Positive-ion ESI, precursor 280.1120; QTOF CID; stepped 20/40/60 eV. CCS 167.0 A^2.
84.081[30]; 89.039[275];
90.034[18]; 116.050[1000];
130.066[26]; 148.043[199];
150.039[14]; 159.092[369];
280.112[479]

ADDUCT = [M+H]+
CANDIDATE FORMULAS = C10H18FN3O3S (-2.0 ppm), C13H17N3O2S (+2.1 ppm), C8H17F4N3OS (+6.7 ppm); 23 CHNOPSFCl formulas within 10 ppm
FORMULA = C13H17N3O2S
FRAGMENTS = 159.092 C10H11N2+, 148.043 C5H10NO2S+, 116.050 C8H6N+, 89.039 C7H5+, 84.081 C5H10N+
SMILES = N#Cc1cccc(CNCCN2CCCS2(=O)=O)c1
